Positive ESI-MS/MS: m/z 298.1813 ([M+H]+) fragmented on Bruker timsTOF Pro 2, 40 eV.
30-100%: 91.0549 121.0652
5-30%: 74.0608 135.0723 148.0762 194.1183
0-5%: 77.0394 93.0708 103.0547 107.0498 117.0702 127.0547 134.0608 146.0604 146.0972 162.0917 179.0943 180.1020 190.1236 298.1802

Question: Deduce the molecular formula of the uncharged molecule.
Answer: C19H23NO2
Question: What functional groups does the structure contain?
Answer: phenol, tertiary amine, benzene ring, morpholine
Question: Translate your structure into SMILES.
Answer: Oc1cccc(C2CN(CCCc3ccccc3)CCO2)c1
